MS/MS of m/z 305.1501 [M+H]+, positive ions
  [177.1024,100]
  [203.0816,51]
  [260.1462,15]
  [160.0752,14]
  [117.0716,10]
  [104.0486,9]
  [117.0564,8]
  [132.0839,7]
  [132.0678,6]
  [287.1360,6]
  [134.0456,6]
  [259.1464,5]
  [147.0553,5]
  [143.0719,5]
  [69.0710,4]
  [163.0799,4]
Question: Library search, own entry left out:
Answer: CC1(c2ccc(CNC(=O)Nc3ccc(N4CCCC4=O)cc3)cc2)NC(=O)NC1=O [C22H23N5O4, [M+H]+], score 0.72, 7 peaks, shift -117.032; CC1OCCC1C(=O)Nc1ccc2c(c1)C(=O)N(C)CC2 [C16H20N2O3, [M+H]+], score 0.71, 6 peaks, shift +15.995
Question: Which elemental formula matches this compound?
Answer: C16H20N2O4
Question: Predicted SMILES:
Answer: C1CCC(=O)N1c1cccc(NC(=O)CC(C)(C)C(=O)O)c1
Question: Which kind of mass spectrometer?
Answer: Bruker timsTOF Pro 2
Question: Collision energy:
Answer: stepped 20/40/60 eV
Question: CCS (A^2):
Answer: 186.8
